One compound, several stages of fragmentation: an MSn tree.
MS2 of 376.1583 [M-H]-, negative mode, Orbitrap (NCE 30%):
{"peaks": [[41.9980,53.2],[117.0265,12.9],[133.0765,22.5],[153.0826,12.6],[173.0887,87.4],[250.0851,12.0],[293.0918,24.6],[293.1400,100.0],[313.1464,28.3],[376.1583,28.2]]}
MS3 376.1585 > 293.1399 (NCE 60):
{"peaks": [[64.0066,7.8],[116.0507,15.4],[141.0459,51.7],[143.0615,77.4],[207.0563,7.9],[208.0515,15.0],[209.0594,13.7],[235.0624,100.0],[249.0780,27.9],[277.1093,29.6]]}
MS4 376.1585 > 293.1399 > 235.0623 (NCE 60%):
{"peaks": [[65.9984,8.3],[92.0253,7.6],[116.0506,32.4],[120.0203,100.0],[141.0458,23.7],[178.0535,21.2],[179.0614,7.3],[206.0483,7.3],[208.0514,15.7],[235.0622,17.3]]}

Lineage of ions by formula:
C18H20F2N5O2- -(CH3F2NO)-> C17H17N4O- -(C4H10)-> C13H7N4O-
Formula: C18H21F2N5O2
Smiles: CC(C)Cn1ncc(C(=O)Nc2ccc3c(c2)CCN3C(N)=O)c1C(F)F
